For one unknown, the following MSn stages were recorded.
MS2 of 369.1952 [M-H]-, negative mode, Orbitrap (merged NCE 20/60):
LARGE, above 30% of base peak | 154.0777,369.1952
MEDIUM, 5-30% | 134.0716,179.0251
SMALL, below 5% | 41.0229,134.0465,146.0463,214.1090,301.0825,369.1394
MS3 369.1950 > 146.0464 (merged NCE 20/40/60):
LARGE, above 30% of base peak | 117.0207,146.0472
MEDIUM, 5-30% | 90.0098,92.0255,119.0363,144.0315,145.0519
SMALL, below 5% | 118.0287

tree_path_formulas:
C18H22FN8- -(C12H18FN3)-> C6H4N5-
What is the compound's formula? C18H23FN8
What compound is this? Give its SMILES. CCc1ncnc(N(C)CC2CCN(c3ncnc4nc[nH]c34)CC2)c1F
